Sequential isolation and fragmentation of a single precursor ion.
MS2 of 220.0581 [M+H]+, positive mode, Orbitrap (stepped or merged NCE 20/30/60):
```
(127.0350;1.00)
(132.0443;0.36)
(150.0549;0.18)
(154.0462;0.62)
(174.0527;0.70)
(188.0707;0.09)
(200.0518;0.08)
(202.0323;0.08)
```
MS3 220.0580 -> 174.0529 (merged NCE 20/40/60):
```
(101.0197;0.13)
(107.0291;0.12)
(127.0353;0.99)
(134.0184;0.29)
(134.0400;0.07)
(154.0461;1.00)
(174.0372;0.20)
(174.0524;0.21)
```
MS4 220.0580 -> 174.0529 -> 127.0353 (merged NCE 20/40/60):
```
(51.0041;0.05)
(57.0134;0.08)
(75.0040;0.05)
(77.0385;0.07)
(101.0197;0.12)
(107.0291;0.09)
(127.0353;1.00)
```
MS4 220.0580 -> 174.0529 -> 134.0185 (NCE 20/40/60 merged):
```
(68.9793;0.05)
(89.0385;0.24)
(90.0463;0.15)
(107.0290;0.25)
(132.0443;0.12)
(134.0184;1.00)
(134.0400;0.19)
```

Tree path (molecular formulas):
C9H9F3NO2+ -(CH2O2)-> C8H7F3N+ -(CH2FN)-> C7H5F2+
{"formula": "C9H8F3NO2", "smiles": "O=C(O)CNc1ccccc1C(F)(F)F"}
